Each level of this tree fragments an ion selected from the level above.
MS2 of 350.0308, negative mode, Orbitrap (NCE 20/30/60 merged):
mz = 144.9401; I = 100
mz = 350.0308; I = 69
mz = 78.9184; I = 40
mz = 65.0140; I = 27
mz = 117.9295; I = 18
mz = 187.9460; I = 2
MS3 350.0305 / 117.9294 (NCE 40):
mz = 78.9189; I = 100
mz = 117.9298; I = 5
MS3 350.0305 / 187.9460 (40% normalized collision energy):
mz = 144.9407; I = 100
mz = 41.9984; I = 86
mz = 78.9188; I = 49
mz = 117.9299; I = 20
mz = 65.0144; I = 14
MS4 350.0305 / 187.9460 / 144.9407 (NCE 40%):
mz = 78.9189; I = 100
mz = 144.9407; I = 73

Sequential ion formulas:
C15H14BrFN3O-, minus C11H11F gives C4H3BrN3O-, minus CHNO gives C3H2BrN2-
Ionized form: [M-H]-
Formula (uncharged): C15H15BrFN3O
Molecular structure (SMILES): Brc1cn[nH]c1C(=O)N1CCCC1Cc1cccc(F)c1
